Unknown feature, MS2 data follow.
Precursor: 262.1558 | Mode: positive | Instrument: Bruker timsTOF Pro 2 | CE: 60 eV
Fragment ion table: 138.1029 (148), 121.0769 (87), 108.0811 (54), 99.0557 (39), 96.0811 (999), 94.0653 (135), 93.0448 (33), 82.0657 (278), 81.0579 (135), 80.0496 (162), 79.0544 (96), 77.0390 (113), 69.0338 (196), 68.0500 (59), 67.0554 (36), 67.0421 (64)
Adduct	[M+H]+
Formula	C14H19N3O2
Smiles	CCc1nnc(C23CCC2CCN3C(=O)C2CC2)o1
